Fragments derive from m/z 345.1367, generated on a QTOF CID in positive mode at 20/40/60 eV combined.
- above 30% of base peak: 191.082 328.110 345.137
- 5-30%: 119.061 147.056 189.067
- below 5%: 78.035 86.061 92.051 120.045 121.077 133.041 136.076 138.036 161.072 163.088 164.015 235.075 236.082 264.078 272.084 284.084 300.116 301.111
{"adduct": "[M+H]+", "neutral_mass": "344.1285", "precursor_ion": "C17H18FN4O3+", "fragments": "328.110 C17H15FN3O3+; 301.111 C15H14FN4O2+; 284.084 C15H11FN3O2+; 272.084 C14H11FN3O2+", "neutral_losses": "H3N (ammonia) to 328.110", "formula": "C17H17FN4O3", "rdbe": "11", "groups": "amide, aniline nitrogen, benzene ring, pyridine, morpholine, aryl fluoride", "smiles": "NC(=O)c1ccc(F)c(NC(=O)c2ccc(N3CCOCC3)nc2)c1", "name": "N-(5-carbamoyl-2-fluorophenyl)-6-(morpholin-4-yl)pyridine-3-carboxamide"}
